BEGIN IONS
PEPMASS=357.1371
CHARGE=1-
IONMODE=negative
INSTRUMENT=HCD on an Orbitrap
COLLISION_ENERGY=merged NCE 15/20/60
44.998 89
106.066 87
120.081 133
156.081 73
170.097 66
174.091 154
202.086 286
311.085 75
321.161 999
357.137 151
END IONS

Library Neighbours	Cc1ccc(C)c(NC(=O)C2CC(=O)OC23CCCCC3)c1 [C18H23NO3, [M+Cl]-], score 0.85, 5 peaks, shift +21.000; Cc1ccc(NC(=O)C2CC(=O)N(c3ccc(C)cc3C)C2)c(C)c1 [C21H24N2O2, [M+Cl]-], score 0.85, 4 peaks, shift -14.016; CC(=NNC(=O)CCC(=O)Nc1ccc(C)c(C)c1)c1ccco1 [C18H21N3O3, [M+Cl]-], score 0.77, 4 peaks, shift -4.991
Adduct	[M+Cl]-
Candidate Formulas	C12H23F5N2O2 (-0.8 ppm), C15H23ClN6 (+1.3 ppm), C20H22N2O2 (-1.3 ppm), C12H24ClFN6O (-2.2 ppm), C15H22F4N2O (+2.7 ppm); 15 CHNOPSFCl formulas within 5 ppm
Formula	C20H22N2O2
Fragments	202.086 C12H12NO2-; 174.091 C11H12NO-; 156.081 C11H10N-; 120.081 C8H10N-; 106.066 C7H8N-
Smiles	Cc1cccc(C)c1NC(=O)C1CC(=O)N(Cc2ccccc2)C1
